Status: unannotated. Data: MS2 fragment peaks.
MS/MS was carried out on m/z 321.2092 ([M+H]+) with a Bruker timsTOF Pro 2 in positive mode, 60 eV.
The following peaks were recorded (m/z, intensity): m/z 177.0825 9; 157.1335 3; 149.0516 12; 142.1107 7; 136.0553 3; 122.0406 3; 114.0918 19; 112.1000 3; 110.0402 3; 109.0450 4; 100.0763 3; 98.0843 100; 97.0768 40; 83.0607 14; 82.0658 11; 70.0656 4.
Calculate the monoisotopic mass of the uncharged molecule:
320.2012
Which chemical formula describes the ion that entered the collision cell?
C17H26FN4O+
Dominant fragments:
149.0516 C8H6FN2+, 114.0918 C6H12NO+, 98.0843 C5H10N2+, 97.0768 C5H9N2+, 83.0607 C4H7N2+
What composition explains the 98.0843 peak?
C5H10N2+
Loss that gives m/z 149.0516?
C9H20N2O
Are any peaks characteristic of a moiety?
109.0450 = fluorobenzyl
Deduce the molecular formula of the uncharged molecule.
C17H25FN4O
Calc. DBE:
7
Detected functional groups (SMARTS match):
methoxy, tertiary amine, benzene ring, piperazine, imidazole, aryl fluoride
Resolved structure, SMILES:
CCn1c(CN2CCN(CCOC)CC2)nc2cc(F)ccc21
